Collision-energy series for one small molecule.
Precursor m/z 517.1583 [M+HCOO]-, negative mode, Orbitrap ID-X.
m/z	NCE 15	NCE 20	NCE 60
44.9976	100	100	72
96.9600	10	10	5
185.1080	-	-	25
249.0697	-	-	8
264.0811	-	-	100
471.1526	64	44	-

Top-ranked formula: C23H28N4O3S2
Structure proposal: Cc1ccc(-n2nc(C)c(S(=O)(=O)N3CCC(C(=O)NCc4cccs4)CC3)c2C)cc1
